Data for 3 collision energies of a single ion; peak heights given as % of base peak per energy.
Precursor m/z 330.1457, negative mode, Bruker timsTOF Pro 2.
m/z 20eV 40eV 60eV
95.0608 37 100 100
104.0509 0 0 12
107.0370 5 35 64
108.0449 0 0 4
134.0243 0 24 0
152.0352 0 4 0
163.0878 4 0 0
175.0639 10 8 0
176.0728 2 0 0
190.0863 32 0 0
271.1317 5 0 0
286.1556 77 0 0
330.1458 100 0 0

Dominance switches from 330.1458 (C17H20N3O4-) to 95.0608 (C5H7N2-) across the collision energy range.
Ionization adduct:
[M-H]-
Annotate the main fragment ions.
286.1556 C16H20N3O2-, 190.0863 C11H12NO2-, 175.0639 C10H9NO2-, 134.0243 C7H4NO2-, 104.0509 C7H6N-, 95.0608 C5H7N2-
Chemical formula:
C17H21N3O4
Enter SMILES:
COc1cc(C(=O)O)ccc1NC(=O)CC(C)n1nc(C)cc1C
